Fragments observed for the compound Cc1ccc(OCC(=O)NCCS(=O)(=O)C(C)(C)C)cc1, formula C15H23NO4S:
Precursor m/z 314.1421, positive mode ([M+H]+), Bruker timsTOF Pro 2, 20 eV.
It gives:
• 86.0062(0.02)
• 92.0166(0.02) = C2H6NOS+
• 121.0649(0.08) = C8H9O+
• 149.0603(0.04) = C9H9O2+
• 175.0988(0.02)
• 178.0868(0.31) = C10H12NO2+
• 222.0578(0.02)
• 240.0693(1.00) = C11H14NO3S+
• 242.0675(0.07)
• 258.0799(0.58) = C11H16NO4S+
• 260.0757(0.04)
• 314.1435(0.03) = C15H24NO4S+
Collision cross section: 176.5
